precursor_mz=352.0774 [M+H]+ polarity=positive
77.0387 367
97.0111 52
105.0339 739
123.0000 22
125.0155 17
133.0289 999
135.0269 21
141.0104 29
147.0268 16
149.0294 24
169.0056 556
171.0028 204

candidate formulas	C17H18ClNO3S (+1.5 ppm), C10H15ClFN7O2S (+5.9 ppm), C20H14FNO2S (-8.0 ppm), C11H7F6N7 (+9.7 ppm); 111 CHNOPSFCl formulas within 10 ppm
formula	C17H18ClNO3S
fragments	169.0056 C8H6ClO2+; 133.0289 C8H5O2+; 105.0339 C7H5O+
smiles	O=C(O)c1cccc(CN2CC(CO)C(c3ccsc3)C2)c1Cl
instrument	Bruker timsTOF Pro 2
collision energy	60 eV
ccs	180.8
